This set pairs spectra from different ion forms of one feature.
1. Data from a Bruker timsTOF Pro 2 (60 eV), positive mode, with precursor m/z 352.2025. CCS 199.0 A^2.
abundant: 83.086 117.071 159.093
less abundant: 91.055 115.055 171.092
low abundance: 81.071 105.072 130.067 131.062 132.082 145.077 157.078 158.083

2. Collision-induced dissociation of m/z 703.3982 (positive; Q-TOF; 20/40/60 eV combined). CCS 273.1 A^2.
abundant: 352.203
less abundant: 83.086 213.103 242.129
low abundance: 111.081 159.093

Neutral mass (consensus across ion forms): 351.1952 from 352.2025 as [M+H]+, 351.1955 from 703.3982 as [2M+H]+
{"formula": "C21H25N3O2", "fragments": "from the [M+H]+ precursor, 171.092 C11H11N2+; 159.093 C10H11N2+; 117.071 C9H9+; 115.055 C9H7+; 83.086 C6H11+", "smiles": "c1cc2c(cc1-c1noc(C3CN(C(=O)C4CCCCC4)C3)n1)CCC2"}
